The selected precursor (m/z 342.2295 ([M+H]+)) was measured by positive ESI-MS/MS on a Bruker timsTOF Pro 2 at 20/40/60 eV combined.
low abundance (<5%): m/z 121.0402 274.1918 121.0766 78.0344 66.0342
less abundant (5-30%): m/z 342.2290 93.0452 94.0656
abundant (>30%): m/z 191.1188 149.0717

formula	C19H27N5O
groups	amide; pyridine; pyrrolidine; pyrazole
smiles	CCN(c1ccc(C(=O)N2CCCC2Cn2cccn2)cn1)C(C)C
